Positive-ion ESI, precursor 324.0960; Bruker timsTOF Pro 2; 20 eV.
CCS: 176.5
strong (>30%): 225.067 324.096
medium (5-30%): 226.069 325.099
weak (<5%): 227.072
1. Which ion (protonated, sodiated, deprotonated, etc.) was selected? [M+H]+
2. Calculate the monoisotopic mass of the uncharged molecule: 323.0882
3. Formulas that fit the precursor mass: C15H12F3N3O2 (+1.7 ppm), C11H14N7O3P (-2.6 ppm), C13H23ClNO2PS (+3.6 ppm), C18H11F2N3O (+5.3 ppm), C9H15ClFN7O3 (-6.7 ppm); 66 CHNOPSFCl formulas within 10 ppm
4. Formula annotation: C15H12F3N3O2
5. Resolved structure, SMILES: O=C(Nc1ccccc1C(=O)NCC(F)(F)F)c1ccncc1
